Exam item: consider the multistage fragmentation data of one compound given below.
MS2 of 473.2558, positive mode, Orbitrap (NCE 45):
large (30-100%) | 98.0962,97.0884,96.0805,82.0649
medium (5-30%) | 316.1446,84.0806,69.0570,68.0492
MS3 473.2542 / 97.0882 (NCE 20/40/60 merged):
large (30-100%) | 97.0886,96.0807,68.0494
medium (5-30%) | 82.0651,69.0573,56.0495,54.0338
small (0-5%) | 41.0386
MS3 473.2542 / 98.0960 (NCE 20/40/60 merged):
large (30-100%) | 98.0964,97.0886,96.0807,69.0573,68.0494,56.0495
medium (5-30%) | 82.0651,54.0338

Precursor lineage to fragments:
C28H33N4O3+, minus C22H22N3O3 gives C6H11N+
C28H33N4O3+, minus C22H21N3O3 gives C6H12N+
Which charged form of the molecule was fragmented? [M+H]+. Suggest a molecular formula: C28H32N4O3. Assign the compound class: Benzenoids > Phenol ethers. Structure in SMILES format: C1=CCOCc2cc(ccc2OCCN2CCCC2)Nc2nccc(n2)-c2cccc(c2)COC1. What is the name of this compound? Pacritinib.
